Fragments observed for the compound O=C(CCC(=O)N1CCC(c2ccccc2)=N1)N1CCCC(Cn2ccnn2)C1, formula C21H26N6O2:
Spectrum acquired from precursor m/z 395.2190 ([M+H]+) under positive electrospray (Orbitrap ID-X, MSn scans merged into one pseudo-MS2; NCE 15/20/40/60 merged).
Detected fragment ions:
249.1347|100, 130.0651|74,
229.0973|67, 95.0491|24,
98.0964|16, 51.0230|13,
77.0386|13, 152.1070|10
